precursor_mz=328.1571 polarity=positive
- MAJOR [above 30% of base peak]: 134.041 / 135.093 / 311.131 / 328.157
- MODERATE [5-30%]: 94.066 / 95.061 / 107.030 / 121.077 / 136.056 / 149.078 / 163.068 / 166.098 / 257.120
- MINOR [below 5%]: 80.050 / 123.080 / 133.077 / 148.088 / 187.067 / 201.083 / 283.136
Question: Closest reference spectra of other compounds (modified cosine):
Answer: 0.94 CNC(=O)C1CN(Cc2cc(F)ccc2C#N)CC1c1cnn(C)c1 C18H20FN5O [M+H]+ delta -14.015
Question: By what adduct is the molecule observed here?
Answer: [M+H]+
Question: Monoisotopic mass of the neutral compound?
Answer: 327.1495
Question: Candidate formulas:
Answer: C17H18FN5O (+0.9 ppm), C14H27F2NOS2 (-1.2 ppm), C17H21N5S (-5.9 ppm), C12H21N7O2S (+6.4 ppm), C10H23FN5O4P (+8.1 ppm); 36 CHNOPSFCl formulas within 10 ppm
Question: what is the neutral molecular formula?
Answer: C17H18FN5O
Question: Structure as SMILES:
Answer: Cn1cc(C2CN(Cc3cc(F)ccc3C#N)CC2C(N)=O)cn1
Question: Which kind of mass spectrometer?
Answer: Bruker timsTOF Pro 2
Question: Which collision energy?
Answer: 20/40/60 eV combined
Question: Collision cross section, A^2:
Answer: 177.7
